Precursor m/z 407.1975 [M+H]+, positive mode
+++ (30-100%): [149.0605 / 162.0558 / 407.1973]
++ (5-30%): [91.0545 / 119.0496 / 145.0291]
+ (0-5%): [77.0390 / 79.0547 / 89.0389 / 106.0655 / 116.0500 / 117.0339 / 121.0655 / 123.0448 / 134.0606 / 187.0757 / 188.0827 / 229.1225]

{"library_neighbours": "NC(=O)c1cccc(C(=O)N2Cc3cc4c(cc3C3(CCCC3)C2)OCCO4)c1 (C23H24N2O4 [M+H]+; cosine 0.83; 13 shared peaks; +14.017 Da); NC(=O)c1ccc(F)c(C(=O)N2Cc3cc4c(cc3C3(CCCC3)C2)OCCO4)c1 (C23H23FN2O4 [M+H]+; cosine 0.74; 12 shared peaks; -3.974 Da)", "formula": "C24H26N2O4", "diagnostic_ions": "91.0545 = benzyl/tropylium", "smiles": "NC(=O)Cc1ccc(C(=O)N2Cc3cc4c(cc3C3(CCCC3)C2)OCCO4)cc1", "instrument": "Bruker timsTOF Pro 2", "collision_energy": "20/40/60 eV combined", "ccs": "205.1"}
